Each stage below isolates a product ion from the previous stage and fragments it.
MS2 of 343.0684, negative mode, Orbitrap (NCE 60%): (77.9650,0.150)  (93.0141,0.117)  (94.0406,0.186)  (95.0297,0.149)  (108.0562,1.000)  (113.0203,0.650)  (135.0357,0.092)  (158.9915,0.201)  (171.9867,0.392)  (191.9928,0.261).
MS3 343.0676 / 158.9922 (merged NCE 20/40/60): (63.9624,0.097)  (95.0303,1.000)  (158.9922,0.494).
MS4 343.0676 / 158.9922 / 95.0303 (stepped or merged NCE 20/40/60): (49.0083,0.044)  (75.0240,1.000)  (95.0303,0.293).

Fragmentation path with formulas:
C13H13F2N4O3S-, minus C7H9FN4O gives C6H4FO2S-, minus O2S gives C6H4F-
What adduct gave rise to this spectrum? [M-H]-. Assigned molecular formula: C13H14F2N4O3S. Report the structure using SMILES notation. C1CC(c2ncn[nH]2)OC1CNS(=O)(=O)c1ccc(F)cc1F. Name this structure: 2,4-difluoro-N-{[(2R,5S)-5-(1H-1,2,4-triazol-5-yl)oxolan-2-yl]methyl}benzene-1-sulfonamide.
